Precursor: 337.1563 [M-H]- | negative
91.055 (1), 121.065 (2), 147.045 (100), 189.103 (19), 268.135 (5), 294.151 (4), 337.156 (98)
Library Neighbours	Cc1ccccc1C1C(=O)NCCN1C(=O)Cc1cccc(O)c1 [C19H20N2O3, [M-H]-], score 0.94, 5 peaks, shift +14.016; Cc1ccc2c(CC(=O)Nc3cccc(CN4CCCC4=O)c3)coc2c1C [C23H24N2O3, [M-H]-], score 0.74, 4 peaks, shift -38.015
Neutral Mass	338.1630
Formula	C20H22N2O3
Fragments	294.151 C19H20NO2-; 268.135 C17H18NO2-; 189.103 C11H13N2O-; 147.045 C9H7O2-
Neutral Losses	CHNO (isocyanic acid) to 294.151
Rdbe	11
Smiles	Cc1cccc(C2C(=O)NCCN2C(=O)Cc2ccc(C)c(O)c2)c1
Name	4-[2-(3-hydroxy-4-methylphenyl)acetyl]-3-(3-methylphenyl)piperazin-2-one
Instrument	Bruker timsTOF Pro 2
Collision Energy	stepped 20/40/60 eV
Ccs	186.6
